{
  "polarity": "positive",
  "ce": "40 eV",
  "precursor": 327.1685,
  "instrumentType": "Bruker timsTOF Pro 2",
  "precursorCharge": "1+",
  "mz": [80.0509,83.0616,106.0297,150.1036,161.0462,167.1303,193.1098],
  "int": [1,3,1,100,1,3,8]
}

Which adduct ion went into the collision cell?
[M+H]+
What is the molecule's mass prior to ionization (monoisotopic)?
326.1604
Annotated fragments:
193.1098 C9H13N4O+, 150.1036 C8H12N3+, 83.0616 C4H7N2+
Q: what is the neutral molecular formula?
C15H18N8O
Number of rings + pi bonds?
11
Substructure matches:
urea, benzene ring
Structure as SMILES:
CCc1nc2n(n1)CCCC2NC(=O)Nc1ccc2[nH]nnc2c1
